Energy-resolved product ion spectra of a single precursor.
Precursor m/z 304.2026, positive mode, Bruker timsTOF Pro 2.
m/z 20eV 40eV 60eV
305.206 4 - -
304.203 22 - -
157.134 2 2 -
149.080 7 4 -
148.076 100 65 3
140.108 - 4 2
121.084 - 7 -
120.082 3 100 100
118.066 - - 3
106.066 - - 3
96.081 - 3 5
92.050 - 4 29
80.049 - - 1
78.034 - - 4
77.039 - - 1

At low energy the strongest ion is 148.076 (C9H10NO+), but at high energy 120.082 (C8H10N+) outgrows it.
Question: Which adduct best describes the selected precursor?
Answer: [M+H]+
Question: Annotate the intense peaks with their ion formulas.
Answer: 148.076 C9H10NO+, 120.082 C8H10N+, 92.050 C6H6N+
Question: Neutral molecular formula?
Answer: C17H25N3O2
Question: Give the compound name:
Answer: 3-{1-[4-(pyridin-2-yl)butanoyl]piperidin-3-yl}propanamide
Question: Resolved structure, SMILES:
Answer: C(CCc1ccccn1)C(=O)N1CCCC(CCC(N)=O)C1
